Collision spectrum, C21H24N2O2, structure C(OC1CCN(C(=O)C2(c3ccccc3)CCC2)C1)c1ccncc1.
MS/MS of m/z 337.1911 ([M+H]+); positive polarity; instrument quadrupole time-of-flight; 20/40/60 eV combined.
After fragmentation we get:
Intense: 337.192,131.086,103.055. Moderate: 179.119,117.070,91.055. Faint: 309.161,172.113,129.070,116.062,115.054,110.060,109.053,108.045,77.039.
